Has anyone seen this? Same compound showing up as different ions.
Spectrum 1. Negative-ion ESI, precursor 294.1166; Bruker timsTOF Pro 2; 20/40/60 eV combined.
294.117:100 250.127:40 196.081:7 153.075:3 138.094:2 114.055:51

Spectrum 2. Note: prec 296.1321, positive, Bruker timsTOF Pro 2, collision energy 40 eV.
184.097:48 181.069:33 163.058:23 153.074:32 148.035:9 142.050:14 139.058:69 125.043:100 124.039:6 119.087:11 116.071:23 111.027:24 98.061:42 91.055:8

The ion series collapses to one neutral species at 295.1239 from 294.1166 as [M-H]-, 295.1248 from 296.1321 as [M+H]+.
- Proposed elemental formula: C15H21NO3S
- Fragment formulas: from the [M+H]+ precursor, 184.097 C9H14NO3+; 181.069 C10H13OS+; 139.058 C8H11S+; 125.043 C7H9S+; 98.061 C5H8NO+
- SMILES: Cc1cc(CCCC(=O)N2CCC(C(=O)O)C2)c(C)s1
